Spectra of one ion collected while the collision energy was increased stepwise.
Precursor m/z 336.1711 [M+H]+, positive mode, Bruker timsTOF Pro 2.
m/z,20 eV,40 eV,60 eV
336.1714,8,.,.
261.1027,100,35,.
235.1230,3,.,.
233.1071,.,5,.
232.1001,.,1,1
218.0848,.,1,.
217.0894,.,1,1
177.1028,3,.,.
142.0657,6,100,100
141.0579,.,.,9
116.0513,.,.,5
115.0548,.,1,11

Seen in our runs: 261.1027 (C17H13N2O+) tops the low-energy scan, 142.0657 (C10H8N+) tops the high-energy scan.
- What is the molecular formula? C20H21N3O2
- Predicted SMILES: CC(CO)NC(=O)c1ccc(NCc2cccc3cccnc23)cc1
- Molecule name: N-(1-hydroxypropan-2-yl)-4-{[(quinolin-8-yl)methyl]amino}benzamide
